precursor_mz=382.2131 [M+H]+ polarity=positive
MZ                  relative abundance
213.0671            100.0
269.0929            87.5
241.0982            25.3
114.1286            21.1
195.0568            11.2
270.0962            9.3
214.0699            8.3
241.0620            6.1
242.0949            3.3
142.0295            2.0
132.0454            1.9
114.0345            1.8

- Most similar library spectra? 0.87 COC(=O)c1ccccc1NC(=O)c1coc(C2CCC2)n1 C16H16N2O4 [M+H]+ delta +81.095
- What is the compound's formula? C22H27N3O3
- Identify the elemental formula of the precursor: C22H28N3O3+
- MS2 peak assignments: 269.0929 C15H13N2O3+; 241.0982 C14H13N2O2+; 213.0671 C12H9N2O2+
- m/z 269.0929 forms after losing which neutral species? C7H15N
- Can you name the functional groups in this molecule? amide; benzene ring
- Translate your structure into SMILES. C1CCC1c1nc(C(=O)Nc2ccccc2C(=O)N(C)C2CCCCC2)co1
- Instrument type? Bruker timsTOF Pro 2
- Energy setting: stepped 20/40/60 eV
- CCS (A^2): 198.2
